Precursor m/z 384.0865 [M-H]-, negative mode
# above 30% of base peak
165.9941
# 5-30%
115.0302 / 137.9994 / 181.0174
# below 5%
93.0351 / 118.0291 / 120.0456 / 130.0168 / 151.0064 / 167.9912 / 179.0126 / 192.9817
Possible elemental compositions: C18H16ClN5O3 (-1.0 ppm), C12H21Cl2F4N3O2 (-2.4 ppm), C15H22ClF2NO4S (+3.0 ppm), C8H19ClF3N7O3S (+7.0 ppm); 150 CHNOPSFCl formulas within 10 ppm. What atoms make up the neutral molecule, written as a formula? C18H16ClN5O3. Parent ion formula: C18H15ClN5O3-. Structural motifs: amide; methoxy; benzene ring; aryl chloride. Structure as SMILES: COc1cc(-n2cnnn2)c(Cl)cc1C(=O)NC1CCOc2ccccc21. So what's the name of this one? 5-chloro-N-(3,4-dihydro-2H-1-benzopyran-4-yl)-2-methoxy-4-(1H-1,2,3,4-tetrazol-1-yl)benzamide. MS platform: Bruker timsTOF Pro 2. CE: 40 eV. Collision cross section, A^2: 190.2.
